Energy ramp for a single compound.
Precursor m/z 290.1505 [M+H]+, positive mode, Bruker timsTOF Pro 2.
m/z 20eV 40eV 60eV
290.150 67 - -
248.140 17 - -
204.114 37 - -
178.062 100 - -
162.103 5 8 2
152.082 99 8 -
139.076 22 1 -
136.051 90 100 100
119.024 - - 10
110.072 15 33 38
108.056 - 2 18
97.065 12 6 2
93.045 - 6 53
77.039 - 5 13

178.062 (C8H8N3O2+) rules the low-energy spectrum, and 136.051 (C6H6N3O+) rules the high-energy one.
- Top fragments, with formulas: 248.140 C13H18N3O2+, 204.114 C11H14N3O+, 178.062 C8H8N3O2+, 152.082 C7H10N3O+, 139.076 C8H11O2+, 136.051 C6H6N3O+, 119.024 C6H3N2O+, 110.072 C5H8N3+
- Suggest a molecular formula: C15H19N3O3
- Canonical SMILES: CC(=O)Nc1cccnc1NC(=O)C1CCOC1C1CC1
